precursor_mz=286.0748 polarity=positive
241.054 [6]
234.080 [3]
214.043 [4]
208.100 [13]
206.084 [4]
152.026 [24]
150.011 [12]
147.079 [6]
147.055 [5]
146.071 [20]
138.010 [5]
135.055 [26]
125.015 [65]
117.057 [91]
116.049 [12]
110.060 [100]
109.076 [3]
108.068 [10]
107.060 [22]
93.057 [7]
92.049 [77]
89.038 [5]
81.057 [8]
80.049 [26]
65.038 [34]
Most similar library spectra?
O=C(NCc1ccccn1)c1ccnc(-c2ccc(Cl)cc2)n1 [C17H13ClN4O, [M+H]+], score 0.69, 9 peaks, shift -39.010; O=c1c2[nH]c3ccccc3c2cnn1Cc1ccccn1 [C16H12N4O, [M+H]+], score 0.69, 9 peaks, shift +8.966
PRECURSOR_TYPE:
[M+H]+
Formula:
C15H12ClN3O
Major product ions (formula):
152.026 C8H7ClN+; 125.015 C7H6Cl+; 117.057 C8H7N+; 107.060 C6H7N2+; 92.049 C6H6N+
Which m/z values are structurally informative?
125.015 = chlorobenzyl
SMILES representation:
Nc1cccc(Nc2ncc(-c3ccc(Cl)cc3)o2)c1
Annotated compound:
SIRT7 inhibitor 97491
MS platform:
Orbitrap ID-X
Which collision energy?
NCE 60
